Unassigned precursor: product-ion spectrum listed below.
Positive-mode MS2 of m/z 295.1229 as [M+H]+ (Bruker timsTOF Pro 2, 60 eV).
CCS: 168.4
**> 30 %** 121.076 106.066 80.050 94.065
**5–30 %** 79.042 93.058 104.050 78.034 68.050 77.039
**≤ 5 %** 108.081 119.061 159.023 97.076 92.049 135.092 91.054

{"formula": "C13H18N4O2S", "name": "N,1,5-trimethyl-N-[(1S)-1-(pyridin-3-yl)ethyl]-1H-pyrazole-4-sulfonamide", "smiles": "C(C)(c1cccnc1)N(C)S(=O)(=O)c1cnn(C)c1C"}
